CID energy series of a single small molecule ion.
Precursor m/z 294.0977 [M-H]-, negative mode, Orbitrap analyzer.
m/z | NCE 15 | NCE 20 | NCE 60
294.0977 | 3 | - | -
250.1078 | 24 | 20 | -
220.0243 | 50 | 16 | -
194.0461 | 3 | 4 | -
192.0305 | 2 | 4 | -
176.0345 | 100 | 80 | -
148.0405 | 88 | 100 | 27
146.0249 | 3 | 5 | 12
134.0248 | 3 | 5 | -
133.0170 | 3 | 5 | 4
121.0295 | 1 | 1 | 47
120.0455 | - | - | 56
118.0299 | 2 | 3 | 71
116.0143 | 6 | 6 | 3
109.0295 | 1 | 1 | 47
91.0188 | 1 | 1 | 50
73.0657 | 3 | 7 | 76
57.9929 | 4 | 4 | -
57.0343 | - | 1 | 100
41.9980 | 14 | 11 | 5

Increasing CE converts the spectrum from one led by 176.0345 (C9H6NO3-) to one led by 57.0343 (C3H5O-).
Q: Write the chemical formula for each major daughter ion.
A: 250.1078 C13H16NO4-; 220.0243 C10H6NO5-; 176.0345 C9H6NO3-; 148.0405 C8H6NO2-; 146.0249 C8H4NO2-; 121.0295 C7H5O2-; 120.0455 C7H6NO-; 118.0299 C7H4NO-
Q: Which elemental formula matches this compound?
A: C14H17NO6
Q: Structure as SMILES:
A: O(C(=O)NC(C(=O)O)c1ccc2c(c1)OCO2)C(C)(C)C
